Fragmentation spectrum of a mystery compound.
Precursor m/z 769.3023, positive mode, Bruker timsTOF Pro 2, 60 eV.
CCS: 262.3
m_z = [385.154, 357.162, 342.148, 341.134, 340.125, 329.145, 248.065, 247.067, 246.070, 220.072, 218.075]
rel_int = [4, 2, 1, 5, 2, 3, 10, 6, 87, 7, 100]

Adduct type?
[2M+H]+
Neutral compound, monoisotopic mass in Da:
384.1481
What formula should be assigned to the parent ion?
C34H41N16O2S2+
Annotate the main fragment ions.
385.154 C17H21N8OS+, 246.070 C12H12N3OS+, 218.075 C11H12N3S+
What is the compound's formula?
C17H20N8OS
Structure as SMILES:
O=C(C1CCCN1c1ncnc2sc(C)cc12)N1CCC(c2nn[nH]n2)C1
